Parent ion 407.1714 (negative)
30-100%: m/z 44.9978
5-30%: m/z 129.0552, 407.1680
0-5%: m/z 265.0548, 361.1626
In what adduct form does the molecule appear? [M+HCOO]-
Candidate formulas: C16H23ClN8 (-0.6 ppm), C20H26O6 (+0.7 ppm), C12H29F2N4O2PS (+4.2 ppm); 36 CHNOPSFCl formulas within 5 ppm
From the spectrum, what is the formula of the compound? C20H26O6
Looking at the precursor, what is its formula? C21H27O8-
Give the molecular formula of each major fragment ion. 129.0552 C6H9O3-; 44.9978 CHO2-
What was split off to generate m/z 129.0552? C15H18O5
Can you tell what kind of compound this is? Prenol lipids / Terpene lactones
NP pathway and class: Terpenoids; Diterpenoids; Colensane and Clerodane diterpenoids
Notes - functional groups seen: lactone, alcohol, furan
SMILES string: CC1CC(O)C2(CO)C(CO)=CCCC2C12CC(c1ccoc1)OC2=O
In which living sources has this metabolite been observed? Teucrium resupinatum, Teucrium polium and others
Instrument: Orbitrap ID-X
Collision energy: NCE 15/20/60 merged
